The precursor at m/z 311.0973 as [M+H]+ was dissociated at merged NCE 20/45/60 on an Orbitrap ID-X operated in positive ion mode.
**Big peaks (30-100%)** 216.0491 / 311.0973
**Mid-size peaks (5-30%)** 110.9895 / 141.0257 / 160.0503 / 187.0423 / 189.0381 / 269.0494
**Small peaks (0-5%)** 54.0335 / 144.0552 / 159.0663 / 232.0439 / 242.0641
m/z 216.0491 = C7H5F3N5+
From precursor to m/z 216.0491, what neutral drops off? C4H5N3
Assigned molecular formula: C11H9F3N8
How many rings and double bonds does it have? 10
Functional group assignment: aniline nitrogen, trifluoromethyl
Q: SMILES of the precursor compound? FC(F)(F)c1nnc2ccc(N3CC(n4nccn4)C3)nn12
